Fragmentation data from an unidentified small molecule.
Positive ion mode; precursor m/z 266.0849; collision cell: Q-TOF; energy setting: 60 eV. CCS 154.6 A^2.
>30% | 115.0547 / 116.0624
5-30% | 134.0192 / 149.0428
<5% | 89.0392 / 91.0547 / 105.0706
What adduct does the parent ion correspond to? [M+H]+. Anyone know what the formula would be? C13H15NO3S. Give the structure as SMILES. CC(NC(=O)C1SCCc2ccccc21)C(=O)O.
